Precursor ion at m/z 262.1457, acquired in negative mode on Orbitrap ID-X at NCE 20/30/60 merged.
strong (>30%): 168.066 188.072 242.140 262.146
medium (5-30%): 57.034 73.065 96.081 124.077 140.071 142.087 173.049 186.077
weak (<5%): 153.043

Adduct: [M-H]-. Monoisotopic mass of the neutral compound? 263.1533. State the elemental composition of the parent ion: C12H21FNO4-. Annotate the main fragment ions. 242.140 C12H20NO4-, 188.072 C8H11FNO3-, 186.077 C8H12NO4-, 168.066 C8H10NO3-, 124.077 C7H10NO-, 96.081 C6H10N-, 73.065 C4H9O-, 57.034 C3H5O-. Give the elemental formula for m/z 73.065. C4H9O-. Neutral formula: C12H22FNO4. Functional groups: carboxylic acid, carbamate. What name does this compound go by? 4-fluoro-4-methyl-2-[methyl-[(2-methylpropan-2-yl)oxycarbonyl]amino]pentanoic acid. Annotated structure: OC(=O)C(CC(C)(C)F)N(C)C(=O)OC(C)(C)C.
